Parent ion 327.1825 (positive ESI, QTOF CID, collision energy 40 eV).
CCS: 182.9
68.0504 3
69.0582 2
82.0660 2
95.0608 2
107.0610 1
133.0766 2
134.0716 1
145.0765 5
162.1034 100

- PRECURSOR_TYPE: [M+H]+
- what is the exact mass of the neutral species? 326.1743
- Formula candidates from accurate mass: C13H25F3N4S (+0.1 ppm), C18H22N4O2 (+2.9 ppm), C14H30O6S (-3.3 ppm), C15H32ClO3P (-7.8 ppm); 32 CHNOPSFCl formulas within 10 ppm
- State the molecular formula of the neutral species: C18H22N4O2
- Formula, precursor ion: C18H23N4O2+
- Exercise: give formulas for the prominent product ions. 162.1034 C9H12N3+; 145.0765 C9H9N2+
- Identify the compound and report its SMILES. COc1ccc(C)cc1NC(=O)C1CCCN1Cc1ncccn1
- Known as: N-(2-methoxy-5-methylphenyl)-1-[(pyrimidin-2-yl)methyl]pyrrolidine-2-carboxamide
